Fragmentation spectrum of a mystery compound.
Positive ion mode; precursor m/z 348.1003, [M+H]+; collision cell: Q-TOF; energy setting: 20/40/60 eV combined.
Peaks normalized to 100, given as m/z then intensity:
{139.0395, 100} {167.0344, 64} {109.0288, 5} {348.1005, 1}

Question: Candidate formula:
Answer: C18H18ClNO4
Question: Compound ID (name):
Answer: 3-[2-(7-chloro-8-methyl-1,2,3,4-tetrahydroquinolin-1-yl)-2-oxoethoxy]-2-methyl-4H-pyran-4-one
Question: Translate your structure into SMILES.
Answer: Cc1occc(=O)c1OCC(=O)N1CCCc2ccc(Cl)c(C)c21
